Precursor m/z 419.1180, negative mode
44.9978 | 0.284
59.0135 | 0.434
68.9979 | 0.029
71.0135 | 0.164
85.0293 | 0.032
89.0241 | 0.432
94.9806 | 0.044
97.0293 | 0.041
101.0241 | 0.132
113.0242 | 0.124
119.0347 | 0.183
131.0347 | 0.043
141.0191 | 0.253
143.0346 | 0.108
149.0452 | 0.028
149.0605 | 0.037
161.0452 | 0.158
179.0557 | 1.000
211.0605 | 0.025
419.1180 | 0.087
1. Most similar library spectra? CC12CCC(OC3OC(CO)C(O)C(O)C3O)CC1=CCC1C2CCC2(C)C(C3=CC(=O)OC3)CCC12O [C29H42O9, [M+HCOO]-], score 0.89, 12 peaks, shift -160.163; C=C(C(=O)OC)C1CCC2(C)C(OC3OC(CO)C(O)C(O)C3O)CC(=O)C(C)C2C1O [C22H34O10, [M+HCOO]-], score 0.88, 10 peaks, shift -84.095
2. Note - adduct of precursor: [M+HCOO]-
3. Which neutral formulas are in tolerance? C13H19F5N4OS (-0.5 ppm), C12H21ClF6N2O2 (+0.6 ppm), C21H18N4OS (-0.9 ppm), C16H22O10 (-4.0 ppm), C12H26N2O7S2 (+4.4 ppm); 61 CHNOPSFCl formulas within 5 ppm
4. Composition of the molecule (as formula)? C16H22O10
5. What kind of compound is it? Organooxygen compounds / Carbohydrates and carbohydrate conjugates
6. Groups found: lactone, alcohol, glycoside
7. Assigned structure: C=CC1C(OC2OC(CO)C(O)C(O)C2O)OC=C2C(=O)OCCC21O
8. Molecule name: Swertiamarin
9. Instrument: Orbitrap ID-X
10. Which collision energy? merged NCE 15/20/60
